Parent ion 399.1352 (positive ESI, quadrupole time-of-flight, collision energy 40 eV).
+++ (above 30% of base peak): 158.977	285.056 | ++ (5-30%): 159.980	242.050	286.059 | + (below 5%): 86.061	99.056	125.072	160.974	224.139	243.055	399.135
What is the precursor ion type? [M+H]+. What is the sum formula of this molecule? C18H24Cl2N4O2. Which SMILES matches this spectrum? c1(Cl)cc(CN2CCC(NC(=O)N3CCNC(=O)CC3)CC2)ccc1Cl.
